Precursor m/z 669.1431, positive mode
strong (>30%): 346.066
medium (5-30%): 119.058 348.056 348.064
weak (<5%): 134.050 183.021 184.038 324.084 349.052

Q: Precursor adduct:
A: [2M+Na]+
Q: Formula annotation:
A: C14H17N3O2S2
Q: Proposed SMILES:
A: Cc1nc(S(=O)(=O)N2CC(C)Sc3ccccc32)cn1C
Q: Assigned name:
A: 4-[(1,2-dimethyl-1H-imidazol-4-yl)sulfonyl]-2-methyl-3,4-dihydro-2H-1,4-benzothiazine
Q: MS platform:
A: Bruker timsTOF Pro 2
Q: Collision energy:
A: 40 eV
Q: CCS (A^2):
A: 240.1
